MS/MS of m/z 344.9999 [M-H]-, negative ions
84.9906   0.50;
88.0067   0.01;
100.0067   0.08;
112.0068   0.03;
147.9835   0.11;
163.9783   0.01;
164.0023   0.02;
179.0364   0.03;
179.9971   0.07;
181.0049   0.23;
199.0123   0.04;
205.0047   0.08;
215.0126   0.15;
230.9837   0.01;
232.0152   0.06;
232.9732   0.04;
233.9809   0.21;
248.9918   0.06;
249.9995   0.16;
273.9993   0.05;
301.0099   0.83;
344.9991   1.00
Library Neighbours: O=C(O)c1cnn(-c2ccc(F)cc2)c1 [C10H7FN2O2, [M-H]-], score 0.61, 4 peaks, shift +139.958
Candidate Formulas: C12H6ClF3N4O3 (-2.5 ppm), C13HF3N6O3 (+2.8 ppm), C10H6Cl2F2N8 (+3.2 ppm), C14H10Cl2F2N2O2 (-4.5 ppm); 68 CHNOPSFCl formulas within 5 ppm
Formula: C12H6ClF3N4O3
Fragments: 301.0099 C11H5ClF3N4O-, 233.9809 C8H2ClF3N2O-, 215.0126 C10H4ClN4-, 147.9835 C7HClN2-, 84.9906 CF3O-
Rdbe: 10
Smiles: O=C(O)c1cnn(-c2nc3cc(OC(F)(F)F)c(Cl)cc3[nH]2)c1
Instrument: Orbitrap ID-X
Collision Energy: stepped or merged NCE 20/30/60
